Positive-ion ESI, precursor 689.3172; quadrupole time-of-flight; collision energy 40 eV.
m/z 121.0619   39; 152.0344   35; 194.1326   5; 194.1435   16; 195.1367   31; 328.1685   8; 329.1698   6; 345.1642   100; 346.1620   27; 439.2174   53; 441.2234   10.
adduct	[2M+H]+
formula	C19H21FN2O3
fragments	194.1326 C12H17FN+; 152.0344 C7H6NO3+
smiles	COc1cc(=O)[nH]cc1C(=O)NC1(C(C)(C)c2ccc(F)cc2)CC1
